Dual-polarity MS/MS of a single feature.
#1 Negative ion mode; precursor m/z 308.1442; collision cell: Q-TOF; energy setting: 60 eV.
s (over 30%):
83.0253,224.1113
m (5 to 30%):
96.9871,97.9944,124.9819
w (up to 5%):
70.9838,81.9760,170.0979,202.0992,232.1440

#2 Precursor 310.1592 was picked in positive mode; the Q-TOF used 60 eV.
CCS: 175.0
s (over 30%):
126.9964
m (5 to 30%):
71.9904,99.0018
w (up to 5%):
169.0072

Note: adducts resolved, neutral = 309.1515 from 308.1442 as [M-H]-; 309.1519 from 310.1592 as [M+H]+.
{"formula": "C15H23N3O2S", "fragments": "from the [M+H]+ precursor, 169.0072 C6H5N2O2S+; 126.9964 C4H3N2OS+; 99.0018 C3H3N2S+", "smiles": "CCCC1CCCN(C(=O)c2csc(NC(C)=O)n2)CC1"}
